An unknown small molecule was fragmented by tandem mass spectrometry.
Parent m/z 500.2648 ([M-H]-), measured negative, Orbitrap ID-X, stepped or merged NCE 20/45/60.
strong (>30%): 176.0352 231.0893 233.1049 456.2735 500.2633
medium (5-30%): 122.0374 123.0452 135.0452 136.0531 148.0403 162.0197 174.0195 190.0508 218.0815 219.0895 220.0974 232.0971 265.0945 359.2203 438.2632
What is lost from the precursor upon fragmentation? CO2 (carbon dioxide) to 456.2735. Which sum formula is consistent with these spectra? C28H39NO7. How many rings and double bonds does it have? 10. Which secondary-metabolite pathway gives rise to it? Terpenoids / Pseudoalkaloids / Isoindole alkaloids. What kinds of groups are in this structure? carboxylic acid; lactam; phenol; alcohol; benzene ring. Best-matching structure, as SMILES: C1c2c(cc(O)c3c2OC2(C3)C(C)CCC3C(C)(C)C(O)C(O)CC32C)C(=O)N1C(C(=O)O)C(C)C. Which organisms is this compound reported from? Stachybotrys chartarum.
